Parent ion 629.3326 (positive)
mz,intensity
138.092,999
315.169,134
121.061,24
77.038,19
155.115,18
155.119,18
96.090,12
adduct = [2M+H]+
formula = C18H22N2O3
groups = amide, lactam, benzene ring
smiles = O=C1CC2(NC(=O)Cc3ccc4c(c3)COC4)CCCCC2N1
name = rac-N-[(3aR,7aS)-2-oxo-octahydro-1H-indol-3a-yl]-2-(1,3-dihydro-2-benzofuran-5-yl)acetamide
instrument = Bruker timsTOF Pro 2
collision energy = 40 eV
ccs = 239.6
